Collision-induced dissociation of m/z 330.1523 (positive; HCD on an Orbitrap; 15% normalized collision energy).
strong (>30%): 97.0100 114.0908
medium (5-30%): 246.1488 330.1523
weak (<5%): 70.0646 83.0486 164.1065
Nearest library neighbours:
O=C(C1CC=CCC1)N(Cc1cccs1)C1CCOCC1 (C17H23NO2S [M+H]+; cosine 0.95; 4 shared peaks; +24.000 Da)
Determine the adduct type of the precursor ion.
[M+H]+
Exact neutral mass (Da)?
329.1449
Molecular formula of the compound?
C19H23NO2S
Molecular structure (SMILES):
C(=O)(CCc1ccccc1)N(Cc1cccs1)C1CCOCC1
